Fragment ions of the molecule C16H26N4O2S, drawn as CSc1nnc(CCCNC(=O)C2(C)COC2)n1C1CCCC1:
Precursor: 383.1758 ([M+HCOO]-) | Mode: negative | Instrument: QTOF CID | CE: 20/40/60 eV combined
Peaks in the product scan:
(113.0031 3), (126.0130 3), (194.0771 8), (239.0943 7), (254.0833 3), (269.1073 40), (337.1698 100), (338.1679 5)
